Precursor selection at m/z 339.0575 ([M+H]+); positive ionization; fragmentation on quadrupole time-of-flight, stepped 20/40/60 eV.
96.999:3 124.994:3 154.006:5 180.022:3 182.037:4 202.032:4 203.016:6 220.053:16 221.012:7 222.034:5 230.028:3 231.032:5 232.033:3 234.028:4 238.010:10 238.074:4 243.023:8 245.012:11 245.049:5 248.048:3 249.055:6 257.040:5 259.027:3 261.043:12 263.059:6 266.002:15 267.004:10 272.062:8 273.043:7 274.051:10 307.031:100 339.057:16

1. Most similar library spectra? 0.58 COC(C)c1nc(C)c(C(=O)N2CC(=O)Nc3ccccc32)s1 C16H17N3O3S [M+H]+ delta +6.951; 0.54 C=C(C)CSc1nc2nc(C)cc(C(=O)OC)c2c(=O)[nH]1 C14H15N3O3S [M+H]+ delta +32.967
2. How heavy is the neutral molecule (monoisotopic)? 338.0492
3. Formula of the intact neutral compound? C15H15ClN2O3S
4. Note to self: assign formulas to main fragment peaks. 307.031 C14H12ClN2O2S+, 272.062 C14H12N2O2S+, 266.002 C12H9ClNO2S+
5. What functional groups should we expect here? amide, methoxy, benzene ring, thiazole, aryl chloride
6. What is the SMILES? c1(Cl)cccc2c1OC(C)CN2C(=O)c1cnc(COC)s1
7. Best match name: 8-chloro-4-[2-(methoxymethyl)-1,3-thiazole-5-carbonyl]-2-methyl-3,4-dihydro-2H-1,4-benzoxazine
